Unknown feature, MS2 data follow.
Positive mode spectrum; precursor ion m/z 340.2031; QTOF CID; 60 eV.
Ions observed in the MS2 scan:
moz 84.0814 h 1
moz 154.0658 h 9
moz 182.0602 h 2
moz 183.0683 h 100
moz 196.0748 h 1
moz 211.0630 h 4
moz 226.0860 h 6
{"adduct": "[M+H]+", "formula": "C20H25N3O2", "smiles": "O(C)c1cccc(Nc2ccccc2C(=O)N2CCC(CNC)C2)c1"}
